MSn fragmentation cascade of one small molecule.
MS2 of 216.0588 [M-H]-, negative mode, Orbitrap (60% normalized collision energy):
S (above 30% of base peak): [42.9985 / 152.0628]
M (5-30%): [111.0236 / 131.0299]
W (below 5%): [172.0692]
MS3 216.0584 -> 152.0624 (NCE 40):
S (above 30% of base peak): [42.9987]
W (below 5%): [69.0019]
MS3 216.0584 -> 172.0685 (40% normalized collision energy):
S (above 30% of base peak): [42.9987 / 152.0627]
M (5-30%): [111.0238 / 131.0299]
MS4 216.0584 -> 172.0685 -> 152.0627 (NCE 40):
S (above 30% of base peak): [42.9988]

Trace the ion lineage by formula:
C8H8F2N3O2- -(CHFO2)-> C7H7FN3-
C8H8F2N3O2- -(CO2)-> C7H8F2N3- -(FH)-> C7H7FN3-
1. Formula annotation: C8H9F2N3O2
2. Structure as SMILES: O=C(O)C1CCc2nnc(C(F)F)n2C1
